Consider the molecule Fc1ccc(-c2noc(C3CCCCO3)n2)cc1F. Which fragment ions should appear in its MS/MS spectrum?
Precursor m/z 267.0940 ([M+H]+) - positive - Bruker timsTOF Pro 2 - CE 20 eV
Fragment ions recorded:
85.0650 [100] 67.0547 [10] 155.0427 [4]
Collision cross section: 156.5
